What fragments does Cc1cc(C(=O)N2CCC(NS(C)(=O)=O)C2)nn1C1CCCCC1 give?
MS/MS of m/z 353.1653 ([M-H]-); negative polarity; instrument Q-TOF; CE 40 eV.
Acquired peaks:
63.9633 5 O2S-
78.9732 8 HNO2S-
78.9862 28 CH3O2S-
93.9973 63 CH4NO2S-
134.0277 30 C4H8NO2S-
163.1238 5 C10H15N2-
176.0822 3 C9H10N3O-
193.1089 4 C9H13N4O-
271.0874 4 C10H15N4O3S-
320.1328 9 C15H20N4O2S-
353.1663 100 C16H25N4O3S-
